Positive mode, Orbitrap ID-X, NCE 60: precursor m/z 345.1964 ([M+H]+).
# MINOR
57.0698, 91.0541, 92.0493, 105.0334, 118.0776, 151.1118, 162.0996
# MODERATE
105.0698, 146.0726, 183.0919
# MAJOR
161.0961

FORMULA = C23H24N2O
SMILES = CC(C)(C)c1ccc(C(=O)Nc2ccc(Nc3ccccc3)cc2)cc1
